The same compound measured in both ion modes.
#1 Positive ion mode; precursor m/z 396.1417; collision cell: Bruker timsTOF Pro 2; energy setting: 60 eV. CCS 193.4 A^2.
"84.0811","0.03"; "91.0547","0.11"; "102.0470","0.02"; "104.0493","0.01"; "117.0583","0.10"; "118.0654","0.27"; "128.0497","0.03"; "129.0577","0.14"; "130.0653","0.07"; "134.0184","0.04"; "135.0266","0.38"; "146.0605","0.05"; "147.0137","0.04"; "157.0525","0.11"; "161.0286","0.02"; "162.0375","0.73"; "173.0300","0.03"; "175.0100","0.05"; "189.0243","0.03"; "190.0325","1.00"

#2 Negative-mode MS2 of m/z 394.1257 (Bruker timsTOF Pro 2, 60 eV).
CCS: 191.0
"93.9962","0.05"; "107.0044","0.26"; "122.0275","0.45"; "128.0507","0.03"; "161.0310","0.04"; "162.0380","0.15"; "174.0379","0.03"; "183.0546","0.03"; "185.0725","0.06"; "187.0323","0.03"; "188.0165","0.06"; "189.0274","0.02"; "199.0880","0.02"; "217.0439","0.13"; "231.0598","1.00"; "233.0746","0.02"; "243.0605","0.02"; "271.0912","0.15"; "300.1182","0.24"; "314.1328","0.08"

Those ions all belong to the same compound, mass 395.1344 from 396.1417 as [M+H]+; 395.1330 from 394.1257 as [M-H]-.
{"formula": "C18H25N3O3S2", "fragments": "from the [M-H]- precursor, 300.1182 C16H18N3OS-; 271.0912 C15H15N2OS-; 231.0598 C12H11N2OS-; 122.0275 C3H8NO2S-; 107.0044 C2H5NO2S-", "smiles": "CCN(C1CCN(C(=O)c2c[nH]cc2-c2ccc(C)s2)CC1)S(C)(=O)=O", "name": "N-ethyl-N-{1-[4-(5-methylthiophen-2-yl)-1H-pyrrole-3-carbonyl]piperidin-4-yl}methanesulfonamide"}
